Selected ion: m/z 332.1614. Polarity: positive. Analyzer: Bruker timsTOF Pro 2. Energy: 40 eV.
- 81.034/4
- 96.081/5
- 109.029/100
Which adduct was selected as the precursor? [M+H]+. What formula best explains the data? C17H21N3O4. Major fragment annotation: 109.029 C6H5O2+, 96.081 C6H10N+, 81.034 C5H5O+. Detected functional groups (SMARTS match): amide; alcohol; piperidine; furan. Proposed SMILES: Cc1cc(C(=O)N2CCCC(O)(Cc3nc(C4CC4)no3)C2)co1.
